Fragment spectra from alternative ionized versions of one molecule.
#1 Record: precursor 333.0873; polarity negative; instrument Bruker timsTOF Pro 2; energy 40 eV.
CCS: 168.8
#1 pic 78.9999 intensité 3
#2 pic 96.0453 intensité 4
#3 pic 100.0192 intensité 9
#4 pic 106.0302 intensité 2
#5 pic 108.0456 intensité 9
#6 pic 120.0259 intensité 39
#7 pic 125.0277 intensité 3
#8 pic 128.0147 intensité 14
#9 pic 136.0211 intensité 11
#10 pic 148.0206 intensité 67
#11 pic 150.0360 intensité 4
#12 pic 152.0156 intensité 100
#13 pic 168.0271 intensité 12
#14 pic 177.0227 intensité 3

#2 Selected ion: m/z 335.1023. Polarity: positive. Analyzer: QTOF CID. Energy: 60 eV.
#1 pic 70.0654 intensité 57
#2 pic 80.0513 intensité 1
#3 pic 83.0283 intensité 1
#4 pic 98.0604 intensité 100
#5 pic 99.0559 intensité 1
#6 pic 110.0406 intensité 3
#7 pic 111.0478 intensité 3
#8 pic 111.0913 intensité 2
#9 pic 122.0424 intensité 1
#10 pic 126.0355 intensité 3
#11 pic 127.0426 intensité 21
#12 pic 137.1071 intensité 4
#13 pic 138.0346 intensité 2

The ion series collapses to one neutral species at 334.0946 from 333.0873 as [M-H]-; 334.0950 from 335.1023 as [M+H]+.
Elemental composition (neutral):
C14H14F4N2O3
Annotate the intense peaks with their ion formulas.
from the [M+H]+ precursor, 127.0426 C6H6FNO+, 98.0604 C5H8NO+, 70.0654 C4H8N+
Can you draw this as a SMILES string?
O=C1CCCC(C(=O)Nc2ccc(F)cc2OCC(F)(F)F)N1
